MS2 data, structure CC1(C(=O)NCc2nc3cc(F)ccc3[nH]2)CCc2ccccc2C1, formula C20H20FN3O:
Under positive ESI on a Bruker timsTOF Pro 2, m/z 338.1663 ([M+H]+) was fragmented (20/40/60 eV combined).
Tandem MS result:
High, >30%: m/z 145.102 [C11H13+]	338.167 [C20H21FN3O+]
Mid, 5-30%: m/z 91.055 [C7H7+]	105.070 [C8H9+]	115.055 [C9H7+]	117.070 [C9H9+]	130.078	149.051 [C8H6FN2+]
Low, <5%: m/z 116.062	129.070 [C10H9+]	143.086 [C11H11+]	166.078 [C8H9FN3+]
